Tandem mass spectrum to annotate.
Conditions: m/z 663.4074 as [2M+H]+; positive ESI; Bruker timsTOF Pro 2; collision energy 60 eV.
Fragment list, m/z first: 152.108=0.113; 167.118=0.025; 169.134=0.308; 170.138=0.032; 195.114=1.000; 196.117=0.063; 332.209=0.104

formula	C17H25N5O2
smiles	c1n[nH]c2c1CC(NC(=O)N1CCC3(CCN(C)C3=O)CC1)CC2
